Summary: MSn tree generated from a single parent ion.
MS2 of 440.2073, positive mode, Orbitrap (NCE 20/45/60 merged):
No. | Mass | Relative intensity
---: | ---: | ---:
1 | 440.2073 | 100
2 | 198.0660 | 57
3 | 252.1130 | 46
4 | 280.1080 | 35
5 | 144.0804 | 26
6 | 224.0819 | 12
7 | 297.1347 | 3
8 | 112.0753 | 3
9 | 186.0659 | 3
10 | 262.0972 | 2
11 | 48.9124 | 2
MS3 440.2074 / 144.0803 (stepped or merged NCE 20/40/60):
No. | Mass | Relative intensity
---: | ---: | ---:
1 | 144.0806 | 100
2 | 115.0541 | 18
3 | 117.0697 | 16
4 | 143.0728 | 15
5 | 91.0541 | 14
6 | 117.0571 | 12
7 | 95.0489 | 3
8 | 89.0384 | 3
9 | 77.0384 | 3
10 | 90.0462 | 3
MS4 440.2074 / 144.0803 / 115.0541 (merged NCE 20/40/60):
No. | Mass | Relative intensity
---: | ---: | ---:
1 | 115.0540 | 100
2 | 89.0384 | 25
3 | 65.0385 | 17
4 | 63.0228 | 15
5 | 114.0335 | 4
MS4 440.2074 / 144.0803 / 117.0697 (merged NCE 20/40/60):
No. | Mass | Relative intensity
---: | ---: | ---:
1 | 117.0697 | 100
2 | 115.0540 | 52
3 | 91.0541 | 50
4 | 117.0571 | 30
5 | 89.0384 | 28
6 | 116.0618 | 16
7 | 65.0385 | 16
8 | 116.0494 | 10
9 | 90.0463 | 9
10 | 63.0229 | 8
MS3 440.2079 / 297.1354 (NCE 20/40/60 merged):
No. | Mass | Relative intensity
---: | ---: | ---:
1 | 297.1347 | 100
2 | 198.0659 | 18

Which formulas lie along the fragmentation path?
C26H26N5O2+, minus C16H16N4O2 gives C10H10N+, minus CH3N gives C9H7+
C26H26N5O2+, minus C16H16N4O2 gives C10H10N+, minus CHN gives C9H9+
C26H26N5O2+, minus C10H9N gives C16H17N4O2+
{"adduct": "[M+H]+", "formula": "C26H25N5O2", "smiles": "C(=O)(NCCc1c[nH]c2ccccc12)C1CCN(c2ncnc3c2oc2ccccc23)CC1"}
